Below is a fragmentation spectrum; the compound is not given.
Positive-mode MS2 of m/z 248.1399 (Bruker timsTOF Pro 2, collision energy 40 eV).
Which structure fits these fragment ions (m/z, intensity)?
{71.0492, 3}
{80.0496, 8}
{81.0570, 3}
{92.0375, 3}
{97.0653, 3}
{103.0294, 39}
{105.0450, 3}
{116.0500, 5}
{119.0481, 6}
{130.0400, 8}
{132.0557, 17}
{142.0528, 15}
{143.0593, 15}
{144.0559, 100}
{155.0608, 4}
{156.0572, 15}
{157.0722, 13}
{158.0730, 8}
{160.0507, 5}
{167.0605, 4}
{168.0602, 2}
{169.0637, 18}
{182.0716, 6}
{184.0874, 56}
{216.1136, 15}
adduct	[M+H]+
formula	C13H17N3O2
smiles	COCC1CC(OC)CN1c1ccc(C#N)cn1
